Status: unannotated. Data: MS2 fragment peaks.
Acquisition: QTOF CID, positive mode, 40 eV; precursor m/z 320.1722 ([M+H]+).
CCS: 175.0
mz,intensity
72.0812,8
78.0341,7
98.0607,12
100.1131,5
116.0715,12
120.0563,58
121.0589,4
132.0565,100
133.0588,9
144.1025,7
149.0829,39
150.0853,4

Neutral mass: 319.1644
Looking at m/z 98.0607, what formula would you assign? C5H8NO+
Formula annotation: C15H21N5O3
Functional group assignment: amide; carbamate; pyridine
Elucidated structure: N(C(=O)OCC)C(C(=O)NCc1nnc2ccccn12)C(C)C
Known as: ethyl N-{2-methyl-1-[({[1,2,4]triazolo[4,3-a]pyridin-3-yl}methyl)carbamoyl]propyl}carbamate
